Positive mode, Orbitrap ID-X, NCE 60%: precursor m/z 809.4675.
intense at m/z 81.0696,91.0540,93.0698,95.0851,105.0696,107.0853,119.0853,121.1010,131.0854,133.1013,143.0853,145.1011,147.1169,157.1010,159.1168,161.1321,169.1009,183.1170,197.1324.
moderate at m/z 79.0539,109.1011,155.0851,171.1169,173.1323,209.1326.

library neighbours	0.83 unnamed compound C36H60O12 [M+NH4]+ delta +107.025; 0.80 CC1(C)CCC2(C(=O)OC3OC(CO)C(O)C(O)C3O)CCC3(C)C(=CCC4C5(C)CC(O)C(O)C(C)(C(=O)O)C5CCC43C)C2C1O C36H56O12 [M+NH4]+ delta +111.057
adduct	[M+H]+
formula	C43H68O14
fragments	197.1324 C15H17+; 157.1010 C12H13+; 145.1011 C11H13+; 131.0854 C10H11+; 119.0853 C9H11+; 105.0696 C8H9+; 93.0698 C7H9+; 91.0540 C7H7+
class	Prenol lipids / Terpene glycosides
np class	Terpenoids > Triterpenoids
name	Gymnemic acid II
smiles	C1(C)(C)CC2C3=CCC4C5(C)CCC(OC6OC(C(=O)O)C(O)C(O)C6O)C(C)(CO)C5CCC4(C)C3(C)CC(O)C2(COC(C)=O)C(O)C1OC(=O)C(C)CC
main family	Apocynaceae
